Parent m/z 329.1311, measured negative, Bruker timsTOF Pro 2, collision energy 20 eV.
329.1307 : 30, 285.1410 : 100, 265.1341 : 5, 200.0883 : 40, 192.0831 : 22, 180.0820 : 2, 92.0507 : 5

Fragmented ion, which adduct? [M-H]-. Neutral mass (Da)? 330.1380. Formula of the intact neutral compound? C18H19FN2O3. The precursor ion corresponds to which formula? C18H18FN2O3-. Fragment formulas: 285.1410 C17H18FN2O-, 265.1341 C17H17N2O-, 192.0831 C11H11FNO-, 92.0507 C6H6N-. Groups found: carboxylic acid; amide; benzene ring; pyridine; aryl fluoride. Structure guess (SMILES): CCCN(Cc1ccccc1F)C(=O)c1cc(C(=O)O)cnc1C.
